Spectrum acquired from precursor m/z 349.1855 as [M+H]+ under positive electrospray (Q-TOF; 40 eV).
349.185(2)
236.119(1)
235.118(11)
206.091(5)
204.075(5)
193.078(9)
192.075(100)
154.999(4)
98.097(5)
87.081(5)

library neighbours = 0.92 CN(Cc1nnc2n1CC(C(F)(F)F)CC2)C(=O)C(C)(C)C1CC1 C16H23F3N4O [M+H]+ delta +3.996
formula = C15H23F3N4O2
fragments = 235.118 C9H14F3N4+, 206.091 C8H11F3N3+, 204.075 C8H9F3N3+, 192.075 C7H9F3N3+, 98.097 C6H12N+, 87.081 C5H11O+
smiles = CCCC(OC)C(=O)N(C)Cc1nnc2n1CC(C(F)(F)F)CC2
